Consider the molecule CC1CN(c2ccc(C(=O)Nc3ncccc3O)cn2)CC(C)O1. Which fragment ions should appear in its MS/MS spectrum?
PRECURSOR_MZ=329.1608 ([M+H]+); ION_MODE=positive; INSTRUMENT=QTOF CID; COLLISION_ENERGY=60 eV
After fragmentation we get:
78.0346 | 52 [C5H4N+] / 79.0551 | 23 [C6H7+] / 106.0660 | 31 / 114.0920 | 31 [C6H12NO+] / 118.0537 | 43 [C7H6N2+] / 133.0764 | 39 [C8H9N2+] / 161.0716 | 18 [C9H9N2O+] / 219.1133 | 100 [C12H15N2O2+]
